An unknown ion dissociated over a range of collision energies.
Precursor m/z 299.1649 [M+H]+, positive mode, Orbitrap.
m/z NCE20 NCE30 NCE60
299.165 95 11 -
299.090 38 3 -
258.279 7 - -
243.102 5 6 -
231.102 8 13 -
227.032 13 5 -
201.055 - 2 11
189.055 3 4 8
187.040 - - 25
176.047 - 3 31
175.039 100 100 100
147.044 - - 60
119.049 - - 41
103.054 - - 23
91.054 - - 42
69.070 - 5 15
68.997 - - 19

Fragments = 231.102 C14H15O3+; 201.055 C12H9O3+; 176.047 C10H8O3+; 175.039 C10H7O3+; 147.044 C9H7O2+; 119.049 C8H7O+; 103.054 C8H7+; 91.054 C7H7+
Formula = C19H22O3
Smiles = CC(C)=CCCC(C)=CCc1cc2ccc(=O)oc2cc1O
Name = Ostruthin
Main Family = Apiaceae
